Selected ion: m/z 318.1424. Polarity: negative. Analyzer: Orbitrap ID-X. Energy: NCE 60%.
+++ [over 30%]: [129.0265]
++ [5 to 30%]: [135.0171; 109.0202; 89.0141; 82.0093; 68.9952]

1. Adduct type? [M-H]-
2. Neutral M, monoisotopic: 319.1508
3. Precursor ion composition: C14H19F3N3O2-
4. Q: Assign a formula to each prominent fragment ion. 135.0171 C4H2F3N2-, 129.0265 C5H3F2N2-, 109.0202 C5H2FN2-, 89.0141 C5HN2-, 68.9952 CF3-
5. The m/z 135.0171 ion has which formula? C4H2F3N2-
6. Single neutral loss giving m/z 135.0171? C10H17NO2
7. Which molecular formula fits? C14H20F3N3O2
8. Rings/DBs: 5
9. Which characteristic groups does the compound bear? amide, pyrazole, trifluoromethyl
10. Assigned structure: c1cn(CC(=O)NC2CC(C)(C)OC2(C)C)nc1C(F)(F)F
